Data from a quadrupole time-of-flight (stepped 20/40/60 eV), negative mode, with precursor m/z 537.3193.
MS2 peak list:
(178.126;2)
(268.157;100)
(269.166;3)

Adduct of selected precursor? [2M-H]-. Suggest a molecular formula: C14H23NO4. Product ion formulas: 268.157 C14H22NO4-. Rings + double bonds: 4. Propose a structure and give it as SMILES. CCOC1CC1C(=O)N1CCCC(CCC(=O)O)C1.
